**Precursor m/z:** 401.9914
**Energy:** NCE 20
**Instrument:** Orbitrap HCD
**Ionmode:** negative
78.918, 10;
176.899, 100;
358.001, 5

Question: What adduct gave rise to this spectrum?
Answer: [M-H]-
Question: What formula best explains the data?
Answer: C17H14BrN3O2S
Question: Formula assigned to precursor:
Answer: C17H13BrN3O2S-
Question: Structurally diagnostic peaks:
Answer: 78.918 = bromide
Question: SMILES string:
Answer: C1(c2ccc(-n3c(Br)nnc3SCC(=O)O)c3ccccc23)CC1
Question: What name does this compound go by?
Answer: Lesinurad
